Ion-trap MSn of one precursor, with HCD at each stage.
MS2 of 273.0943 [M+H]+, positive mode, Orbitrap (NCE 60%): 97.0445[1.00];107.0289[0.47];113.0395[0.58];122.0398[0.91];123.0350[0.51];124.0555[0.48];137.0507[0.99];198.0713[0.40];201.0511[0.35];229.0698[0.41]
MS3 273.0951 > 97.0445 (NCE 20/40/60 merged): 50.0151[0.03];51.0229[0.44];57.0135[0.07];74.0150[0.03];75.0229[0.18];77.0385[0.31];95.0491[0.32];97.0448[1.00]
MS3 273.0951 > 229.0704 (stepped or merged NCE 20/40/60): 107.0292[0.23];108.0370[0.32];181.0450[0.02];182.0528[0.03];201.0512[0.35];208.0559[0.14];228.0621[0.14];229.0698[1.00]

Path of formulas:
C14H11F2N4+ -(C8H5FN4)-> C6H6F+
C14H11F2N4+ -(H2N3)-> C14H9F2N+
{"formula": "C14H10F2N4", "smiles": "Nc1c(-c2ccc(F)cc2)nnn1-c1ccccc1F"}
